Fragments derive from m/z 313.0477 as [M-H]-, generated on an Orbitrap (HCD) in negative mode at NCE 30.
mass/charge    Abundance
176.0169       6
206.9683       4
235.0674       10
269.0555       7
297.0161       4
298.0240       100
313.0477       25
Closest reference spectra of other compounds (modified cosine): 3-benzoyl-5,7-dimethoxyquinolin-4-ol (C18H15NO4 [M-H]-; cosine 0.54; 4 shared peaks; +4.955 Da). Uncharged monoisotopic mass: 314.0548. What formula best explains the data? C16H14N2OS2. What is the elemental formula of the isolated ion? C16H13N2OS2-. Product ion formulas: 298.0240 C15H10N2OS2-; 297.0161 C15H9N2OS2-; 206.9683 C8H3N2OS2-. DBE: 11. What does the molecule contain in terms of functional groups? amide; thioether; benzene ring; thiazole. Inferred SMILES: CSc1nc2ccc(NC(=O)c3ccccc3C)cc2s1. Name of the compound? 2-methyl-N-[2-(methylsulfanyl)-1,3-benzothiazol-6-yl]benzamide.
